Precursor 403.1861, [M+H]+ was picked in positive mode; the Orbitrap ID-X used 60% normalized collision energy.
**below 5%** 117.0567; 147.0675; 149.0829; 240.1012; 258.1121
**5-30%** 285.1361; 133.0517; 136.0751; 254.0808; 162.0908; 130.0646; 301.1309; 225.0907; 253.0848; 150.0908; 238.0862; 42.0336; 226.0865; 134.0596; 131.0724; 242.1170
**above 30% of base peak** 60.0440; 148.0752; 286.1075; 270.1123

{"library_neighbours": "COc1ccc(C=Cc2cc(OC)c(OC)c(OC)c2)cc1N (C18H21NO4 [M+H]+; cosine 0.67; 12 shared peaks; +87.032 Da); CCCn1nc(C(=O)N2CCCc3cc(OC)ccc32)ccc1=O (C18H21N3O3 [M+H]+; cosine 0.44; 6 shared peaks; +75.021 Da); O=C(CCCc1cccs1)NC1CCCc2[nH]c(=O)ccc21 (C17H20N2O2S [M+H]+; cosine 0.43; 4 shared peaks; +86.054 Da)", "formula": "C21H26N2O6", "precursor_ion": "C21H27N2O6+", "smiles": "COc1ccc(C=Cc2cc(OC)c(OC)c(OC)c2)cc1NC(=O)C(N)CO", "name": "Ombrabulin"}
